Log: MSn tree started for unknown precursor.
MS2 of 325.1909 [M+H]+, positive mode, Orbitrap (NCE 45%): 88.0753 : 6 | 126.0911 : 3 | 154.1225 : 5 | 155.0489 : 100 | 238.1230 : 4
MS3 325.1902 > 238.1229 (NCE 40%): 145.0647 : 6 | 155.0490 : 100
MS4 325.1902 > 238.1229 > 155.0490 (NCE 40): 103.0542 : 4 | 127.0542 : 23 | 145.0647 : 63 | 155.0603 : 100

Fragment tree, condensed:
C20H25N2O2+ -(C4H9NO)-> C16H16NO+ -(C5H9N)-> C11H7O+
Formula	C20H24N2O2
Smiles	O=C(NCC1(N2CCOCC2)CCC1)c1cccc2ccccc12
